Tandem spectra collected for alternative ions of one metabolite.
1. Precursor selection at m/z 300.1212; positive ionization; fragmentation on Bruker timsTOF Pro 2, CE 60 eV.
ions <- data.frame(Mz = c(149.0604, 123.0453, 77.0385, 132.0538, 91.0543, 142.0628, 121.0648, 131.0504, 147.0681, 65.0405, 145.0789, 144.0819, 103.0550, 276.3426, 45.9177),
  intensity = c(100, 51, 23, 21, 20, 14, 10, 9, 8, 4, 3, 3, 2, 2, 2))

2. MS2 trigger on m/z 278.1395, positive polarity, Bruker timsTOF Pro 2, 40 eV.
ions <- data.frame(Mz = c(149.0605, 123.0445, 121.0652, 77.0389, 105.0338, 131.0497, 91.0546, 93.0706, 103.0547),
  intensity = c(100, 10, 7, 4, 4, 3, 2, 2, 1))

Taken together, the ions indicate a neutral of 277.1320 from 300.1212 as [M+Na]+; 277.1322 from 278.1395 as [M+H]+.
- Which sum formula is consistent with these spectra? C15H19NO4
- MS2 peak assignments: from the [M+Na]+ precursor, 149.0604 C9H9O2+; 132.0538 C7H9NaO+; 123.0453 C7H7O2+; 91.0543 C7H7+; 77.0385 C6H5+
- Structure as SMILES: CN(Cc1ccc2c(c1)OCCO2)CC1(C(=O)O)CC1
- Name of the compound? 1-({[(2,3-dihydro-1,4-benzodioxin-6-yl)methyl](methyl)amino}methyl)cyclopropane-1-carboxylic acid
